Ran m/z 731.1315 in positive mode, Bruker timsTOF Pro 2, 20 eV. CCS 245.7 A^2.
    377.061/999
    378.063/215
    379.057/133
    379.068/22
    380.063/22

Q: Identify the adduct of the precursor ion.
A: [2M+Na]+
Q: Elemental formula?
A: C15H18N2O4S2
Q: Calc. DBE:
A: 8
